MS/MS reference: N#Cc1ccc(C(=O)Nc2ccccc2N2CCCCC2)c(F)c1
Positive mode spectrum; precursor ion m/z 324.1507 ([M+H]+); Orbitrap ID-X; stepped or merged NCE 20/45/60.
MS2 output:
**MAJOR [over 30%]** 324.1504 [C19H19FN3O+], 171.0917 [C11H11N2+]
**MODERATE [5 to 30%]** 172.0994 [C11H12N2+], 148.0192 [C8H3FNO+], 173.1074 [C11H13N2+], 176.1308 [C11H16N2+], 175.1230 [C11H15N2+], 119.0602 [C7H7N2+]
**MINOR [up to 5%]** 147.0915 [C9H11N2+], 306.1402 [C19H17FN3+], 174.1150 [C11H14N2+], 130.0650 [C9H8N+], 250.0778 [C15H9FN3+], 118.0524 [C7H6N2+], 145.0759 [C9H9N2+]
